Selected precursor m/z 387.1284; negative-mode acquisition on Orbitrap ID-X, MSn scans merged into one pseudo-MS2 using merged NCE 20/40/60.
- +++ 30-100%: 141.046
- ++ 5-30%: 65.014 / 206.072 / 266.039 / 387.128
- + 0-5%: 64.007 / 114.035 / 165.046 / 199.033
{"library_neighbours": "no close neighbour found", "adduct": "[M-H]-", "formula": "C22H20N4OS", "precursor_ion": "C22H19N4OS-", "fragments": "266.039 C14H8N3OS-, 141.046 C9H5N2-", "rdbe": "15", "smiles": "O=C(c1csc(-c2cc3ccccc3[nH]2)n1)N1CCN(c2ccccc2)CC1"}
